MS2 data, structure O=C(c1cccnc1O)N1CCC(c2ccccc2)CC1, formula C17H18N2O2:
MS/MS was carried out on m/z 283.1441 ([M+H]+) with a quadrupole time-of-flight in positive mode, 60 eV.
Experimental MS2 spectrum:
{"peak_list": [[66.0342, 15, "C4H4N+"], [67.0184, 8, "C4H3O+"], [84.0809, 5, "C5H10N+"], [91.0548, 5, "C7H7+"], [94.0295, 100, "C5H4NO+"], [117.0698, 3, "C9H9+"], [122.0247, 71, "C6H4NO2+"], [162.1278, 6, "C11H16N+"]]}
Collision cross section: 169.2
